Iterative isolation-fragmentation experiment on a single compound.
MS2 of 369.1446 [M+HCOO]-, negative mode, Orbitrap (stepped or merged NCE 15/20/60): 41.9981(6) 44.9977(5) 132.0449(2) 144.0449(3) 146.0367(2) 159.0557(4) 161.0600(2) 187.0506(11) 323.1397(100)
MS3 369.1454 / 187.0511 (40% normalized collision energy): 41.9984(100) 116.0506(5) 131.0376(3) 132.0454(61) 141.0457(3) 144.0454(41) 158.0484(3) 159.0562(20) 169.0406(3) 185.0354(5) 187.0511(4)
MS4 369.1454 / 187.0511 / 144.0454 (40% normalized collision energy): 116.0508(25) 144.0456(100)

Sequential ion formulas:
C20H21N2O5-, minus C10H14O3 gives C10H7N2O2-, minus CHNO gives C9H6NO-
1. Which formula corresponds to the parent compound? C19H20N2O3
2. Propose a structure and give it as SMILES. O(C)c1cc(CC(=O)Nc2cccc3c2CCNC3=O)ccc1C
3. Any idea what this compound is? 2-(3-methoxy-4-methylphenyl)-N-(1-oxo-1,2,3,4-tetrahydroisoquinolin-5-yl)acetamide
